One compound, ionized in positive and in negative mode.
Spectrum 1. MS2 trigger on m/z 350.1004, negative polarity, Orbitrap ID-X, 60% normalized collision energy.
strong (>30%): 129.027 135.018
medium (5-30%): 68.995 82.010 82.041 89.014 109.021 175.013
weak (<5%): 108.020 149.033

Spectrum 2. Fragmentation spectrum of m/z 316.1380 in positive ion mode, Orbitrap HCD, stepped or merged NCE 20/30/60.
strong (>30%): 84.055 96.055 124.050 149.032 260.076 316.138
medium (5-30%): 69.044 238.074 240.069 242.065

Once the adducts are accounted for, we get 315.1310 from 350.1004 as [M+Cl]-, 315.1307 from 316.1380 as [M+H]+.
Molecular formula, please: C13H16F3N5O. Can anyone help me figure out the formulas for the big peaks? from the [M+Cl]- precursor, 175.013 C6H2F3N2O-; 135.018 C4H2F3N2-; 129.027 C5H3F2N2-; 82.041 C3H4N3-; 68.995 CF3-. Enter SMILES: CCCCn1nccc1NC(=O)Cn1ccc(C(F)(F)F)n1.
